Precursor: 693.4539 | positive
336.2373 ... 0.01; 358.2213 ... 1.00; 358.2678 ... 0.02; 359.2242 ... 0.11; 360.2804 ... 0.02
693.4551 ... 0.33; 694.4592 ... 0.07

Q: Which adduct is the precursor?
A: [2M+Na]+
Q: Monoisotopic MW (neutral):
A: 335.2321
Q: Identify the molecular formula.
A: C17H29N5O2
Q: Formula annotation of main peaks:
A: 358.2213 C17H29N5NaO2+
Q: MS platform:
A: Bruker timsTOF Pro 2
Q: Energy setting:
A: 20 eV
Q: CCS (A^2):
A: 267.6
